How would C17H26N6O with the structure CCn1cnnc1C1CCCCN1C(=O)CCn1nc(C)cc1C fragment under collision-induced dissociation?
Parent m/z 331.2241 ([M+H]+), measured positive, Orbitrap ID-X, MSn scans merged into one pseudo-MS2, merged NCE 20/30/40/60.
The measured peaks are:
mid: [84.0806 98.0711 152.0818 235.1555 331.2242]
high: [55.0178 97.0759 151.0866]
